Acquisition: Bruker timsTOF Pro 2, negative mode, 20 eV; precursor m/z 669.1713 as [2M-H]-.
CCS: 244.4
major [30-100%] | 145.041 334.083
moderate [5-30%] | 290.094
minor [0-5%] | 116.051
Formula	C18H13N3O4
Smiles	O=C(O)C1CN(C(=O)c2cc(-c3ccncc3)on2)c2ccccc21
